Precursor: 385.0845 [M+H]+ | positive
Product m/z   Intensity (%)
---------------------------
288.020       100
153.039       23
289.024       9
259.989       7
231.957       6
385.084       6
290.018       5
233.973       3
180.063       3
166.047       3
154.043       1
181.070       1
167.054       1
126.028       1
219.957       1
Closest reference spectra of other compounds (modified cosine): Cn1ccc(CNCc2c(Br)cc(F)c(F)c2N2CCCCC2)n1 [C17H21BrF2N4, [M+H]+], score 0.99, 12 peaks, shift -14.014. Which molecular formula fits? C16H19BrF2N4. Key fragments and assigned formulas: 288.020 C12H13BrF2N+, 259.989 C10H9BrF2N+, 231.957 C8H5BrF2N+. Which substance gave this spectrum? {[6-bromo-3,4-difluoro-2-(piperidin-1-yl)phenyl]methyl}[(1H-pyrazol-3-yl)methyl]amine. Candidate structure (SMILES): Fc1cc(Br)c(CNCc2cc[nH]n2)c(N2CCCCC2)c1F. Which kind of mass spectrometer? Bruker timsTOF Pro 2. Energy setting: 20/40/60 eV combined. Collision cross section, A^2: 173.9.
